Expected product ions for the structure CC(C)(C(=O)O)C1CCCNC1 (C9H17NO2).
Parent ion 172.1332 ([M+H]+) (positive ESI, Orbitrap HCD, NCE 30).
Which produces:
+++ (> 30 %): 44.0493 [C2H6N+], 126.1273 [C8H16N+], 154.1222 [C9H16NO+], 172.1329 [C9H18NO2+]. ++ (5–30 %): 137.0957 [C9H13O+]. + (≤ 5 %): 83.0726 [C5H9N+], 84.0804 [C5H10N+], 109.1008 [C8H13+], 111.0801 [C7H11O+].
